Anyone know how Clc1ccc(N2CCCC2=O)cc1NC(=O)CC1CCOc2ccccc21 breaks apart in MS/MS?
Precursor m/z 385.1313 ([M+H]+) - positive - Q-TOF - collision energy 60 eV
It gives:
#m/z	I
77.040	0.11
79.055	0.13
103.055	0.15
105.070	1.00
121.076	0.12
131.050	0.03
133.065	0.40
148.099	0.04
155.038	0.04
176.095	0.19
193.054	0.04
211.064	0.19
